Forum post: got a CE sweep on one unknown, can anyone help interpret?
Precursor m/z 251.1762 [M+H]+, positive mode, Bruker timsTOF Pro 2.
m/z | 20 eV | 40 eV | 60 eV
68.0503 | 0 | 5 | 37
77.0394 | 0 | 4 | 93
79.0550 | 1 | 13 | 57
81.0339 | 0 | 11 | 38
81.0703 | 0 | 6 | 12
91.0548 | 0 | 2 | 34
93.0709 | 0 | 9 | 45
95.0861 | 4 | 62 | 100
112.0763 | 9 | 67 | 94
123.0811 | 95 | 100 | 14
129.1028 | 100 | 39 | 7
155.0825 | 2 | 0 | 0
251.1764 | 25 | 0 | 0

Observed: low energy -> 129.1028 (C6H13N2O+) base peak; high energy -> 95.0861 (C7H11+) base peak.
Formula: C14H22N2O2
Smiles: NC(=O)CC1CCN(C(=O)C=C2CCCCC2)C1
